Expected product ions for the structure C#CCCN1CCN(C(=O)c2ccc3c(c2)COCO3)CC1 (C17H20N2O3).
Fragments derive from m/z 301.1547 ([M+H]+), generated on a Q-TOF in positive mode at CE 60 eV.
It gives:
133.0290 100 C8H5O2+
77.0385 88 C6H5+
105.0337 26 C7H5O+
